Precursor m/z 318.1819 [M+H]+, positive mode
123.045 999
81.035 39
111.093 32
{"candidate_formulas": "C14H24FN3O4 (-1.5 ppm), C17H23N3O3 (+2.2 ppm), C15H28NO4P (-3.1 ppm), C14H27ClF3NO (+4.1 ppm), C15H22F3N3O (+9.9 ppm); 22 CHNOPSFCl formulas within 10 ppm", "formula": "C17H23N3O3", "precursor_ion": "C17H24N3O3+", "fragments": "123.045 C7H7O2+; 111.093 C6H11N2+; 81.035 C5H5O+", "smiles": "Cc1cc(C(=O)NC2CCOC2c2c(C)nn(C)c2C)c(C)o1", "instrument": "Bruker timsTOF Pro 2", "collision_energy": "40 eV", "ccs": "179.1"}
